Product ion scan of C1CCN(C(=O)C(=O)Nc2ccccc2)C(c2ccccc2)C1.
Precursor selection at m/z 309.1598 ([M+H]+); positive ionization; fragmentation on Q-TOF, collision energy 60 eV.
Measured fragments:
65.0386 = 4
70.0653 = 6
77.0388 = 32
91.0548 = 100
92.0494 = 10
94.0654 = 21
103.0543 = 3
105.0694 = 8
115.0550 = 25
117.0699 = 24
127.0540 = 3
128.0507 = 4
128.0624 = 13
129.0710 = 5
130.0776 = 5
170.0962 = 4
Collision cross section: 171.2
